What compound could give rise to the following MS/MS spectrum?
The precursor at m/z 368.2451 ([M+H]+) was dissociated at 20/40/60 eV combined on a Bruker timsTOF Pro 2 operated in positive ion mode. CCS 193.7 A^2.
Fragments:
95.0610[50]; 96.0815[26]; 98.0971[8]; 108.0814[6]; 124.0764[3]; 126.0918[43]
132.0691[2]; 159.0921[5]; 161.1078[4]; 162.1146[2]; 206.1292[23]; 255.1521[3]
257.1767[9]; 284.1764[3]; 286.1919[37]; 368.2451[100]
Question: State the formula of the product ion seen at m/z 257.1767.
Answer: C15H21N4+
Question: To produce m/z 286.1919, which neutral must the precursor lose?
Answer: C4H6N2
Question: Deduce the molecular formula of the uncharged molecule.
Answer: C21H29N5O
Question: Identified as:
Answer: 1-[(1-methyl-1H-imidazol-2-yl)methyl]-N-[2-(pyrrolidin-1-yl)phenyl]piperidine-4-carboxamide
Question: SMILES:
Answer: Cn1ccnc1CN1CCC(C(=O)Nc2ccccc2N2CCCC2)CC1
